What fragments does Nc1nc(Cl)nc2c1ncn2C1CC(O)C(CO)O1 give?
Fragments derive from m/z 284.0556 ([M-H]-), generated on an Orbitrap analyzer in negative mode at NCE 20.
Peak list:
284.0543 (100) "C10H11ClN5O3-",
248.0776 (35) "C10H10N5O3-",
168.0072 (25) "C5H3ClN5-",
132.0308 (13) "C5H2N5-"
